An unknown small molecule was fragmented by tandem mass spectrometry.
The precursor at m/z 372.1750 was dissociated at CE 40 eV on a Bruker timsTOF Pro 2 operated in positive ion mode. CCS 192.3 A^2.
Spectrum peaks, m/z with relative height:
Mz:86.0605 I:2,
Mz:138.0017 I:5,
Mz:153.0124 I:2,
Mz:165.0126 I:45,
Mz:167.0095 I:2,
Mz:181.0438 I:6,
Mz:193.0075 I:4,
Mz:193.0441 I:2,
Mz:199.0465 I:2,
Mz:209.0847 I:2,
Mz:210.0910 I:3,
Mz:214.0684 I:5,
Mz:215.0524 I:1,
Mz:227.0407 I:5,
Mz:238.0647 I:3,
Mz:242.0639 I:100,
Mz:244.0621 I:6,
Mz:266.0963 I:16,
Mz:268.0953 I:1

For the [M+H]+ case the neutral comes to 372.1750 - 1.0073 = 371.1677 Da.
Formula: C20H25N3O2S, +2.6 ppm, RDBE 10 (one of 69 candidates at 10 ppm).
Proposed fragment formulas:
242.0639 C14H12NOS+, loss of C6H14N2O
227.0407 C13H9NOS+, loss of C7H17N2O
214.0684 C13H12NS+, loss of C7H14N2O2
181.0438 C8H9N2OS+, loss of C12H17NO
138.0017 C6H4NOS+, loss of C14H22N2O
For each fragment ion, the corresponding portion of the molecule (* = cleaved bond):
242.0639 *C(=O)c1cccnc1Sc1ccc(C)cc1C
214.0684 *c1cccnc1Sc1ccc(C)cc1C
181.0438 *Sc1ncccc1C(=O)N(*)CC
138.0017 *Sc1ncccc1C(*)=O
The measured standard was 2-(1-{2-[(2,4-dimethylphenyl)sulfanyl]pyridin-3-yl}-N-ethylformamido)-N-ethylacetamide (C20H25N3O2S), SMILES c1(Sc2ncccc2C(=O)N(CC)CC(=O)NCC)ccc(C)cc1C.
